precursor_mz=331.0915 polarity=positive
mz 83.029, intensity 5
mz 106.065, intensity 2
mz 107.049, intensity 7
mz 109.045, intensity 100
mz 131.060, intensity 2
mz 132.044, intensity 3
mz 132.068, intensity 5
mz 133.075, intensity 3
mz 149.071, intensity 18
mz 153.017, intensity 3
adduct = [M+H]+
neutral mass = 330.0838
formula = C17H15FN2O2S
precursor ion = C17H16FN2O2S+
fragments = 133.075 C8H9N2+, 132.068 C8H8N2+, 109.045 C7H6F+
smiles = Cc1ccccc1-c1noc(CS(=O)Cc2cccc(F)c2)n1
name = 5-{[(3-fluorophenyl)methanesulfinyl]methyl}-3-(2-methylphenyl)-1,2,4-oxadiazole
instrument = Bruker timsTOF Pro 2
collision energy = 40 eV
ccs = 164.9
